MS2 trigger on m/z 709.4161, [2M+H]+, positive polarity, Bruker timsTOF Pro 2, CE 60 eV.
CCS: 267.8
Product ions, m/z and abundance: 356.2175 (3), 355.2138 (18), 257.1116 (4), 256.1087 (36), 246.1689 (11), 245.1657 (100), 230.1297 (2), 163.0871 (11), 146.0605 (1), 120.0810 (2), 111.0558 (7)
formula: C20H26N4O2
fragments: 355.2138 C20H27N4O2+; 256.1087 C14H14N3O2+; 245.1657 C15H21N2O+; 163.0871 C9H11N2O+; 111.0558 C5H7N2O+
smiles: Cc1cc(C(=O)NC2CCCCC2)ccc1NCc1nnc(C2CC2)o1
